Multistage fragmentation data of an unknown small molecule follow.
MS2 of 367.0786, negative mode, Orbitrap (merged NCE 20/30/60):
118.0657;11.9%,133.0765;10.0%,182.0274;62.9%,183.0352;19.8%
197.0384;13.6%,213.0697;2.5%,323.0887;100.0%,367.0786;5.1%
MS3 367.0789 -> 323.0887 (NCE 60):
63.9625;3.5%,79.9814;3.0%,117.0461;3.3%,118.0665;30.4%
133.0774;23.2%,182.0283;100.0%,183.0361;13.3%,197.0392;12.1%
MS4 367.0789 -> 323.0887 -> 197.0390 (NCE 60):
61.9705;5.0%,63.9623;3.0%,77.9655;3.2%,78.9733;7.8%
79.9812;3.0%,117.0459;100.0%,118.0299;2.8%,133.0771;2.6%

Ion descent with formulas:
C16H19N2O4S2- -(CO2)-> C15H19N2O2S2- -(C7H10S)-> C8H9N2O2S-
Which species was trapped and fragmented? [M-H]-
Determine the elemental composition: C16H20N2O4S2
Give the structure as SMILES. c1cc(C(C)N(C)Cc2cc(C(=O)O)sc2C)ccc1S(N)(=O)=O
